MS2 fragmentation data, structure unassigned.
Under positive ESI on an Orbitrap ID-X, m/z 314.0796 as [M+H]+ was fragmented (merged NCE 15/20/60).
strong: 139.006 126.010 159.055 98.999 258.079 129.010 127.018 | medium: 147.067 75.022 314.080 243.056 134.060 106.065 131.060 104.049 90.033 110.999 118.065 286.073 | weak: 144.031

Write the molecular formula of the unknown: C15H12ClN5O. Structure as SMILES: N(C)(C(=O)c1nnn(-c2ccc(Cl)cc2)n1)c1ccccc1.
